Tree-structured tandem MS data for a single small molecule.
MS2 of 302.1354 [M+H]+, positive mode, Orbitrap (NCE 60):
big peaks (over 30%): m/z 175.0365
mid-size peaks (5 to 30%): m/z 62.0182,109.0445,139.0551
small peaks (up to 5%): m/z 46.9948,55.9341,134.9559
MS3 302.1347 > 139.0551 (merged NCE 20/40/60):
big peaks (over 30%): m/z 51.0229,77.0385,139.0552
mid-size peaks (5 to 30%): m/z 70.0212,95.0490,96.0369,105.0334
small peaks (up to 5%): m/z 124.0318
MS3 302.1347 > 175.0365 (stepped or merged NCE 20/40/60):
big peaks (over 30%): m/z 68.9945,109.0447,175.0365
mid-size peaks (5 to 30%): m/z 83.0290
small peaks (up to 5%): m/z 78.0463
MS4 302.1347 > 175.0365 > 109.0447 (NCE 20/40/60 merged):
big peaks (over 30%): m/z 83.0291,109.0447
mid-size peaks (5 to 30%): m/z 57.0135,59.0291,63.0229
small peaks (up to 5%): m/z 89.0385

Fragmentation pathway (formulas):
C15H19F3NO2+ -(C7H11F2NO)-> C8H8FO+
C15H19F3NO2+ -(C7H13NO)-> C8H6F3O+
Molecular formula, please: C15H18F3NO2. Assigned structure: C1(O)CC2CCC(C1)N2Cc1ccc(OC(F)(F)F)cc1.
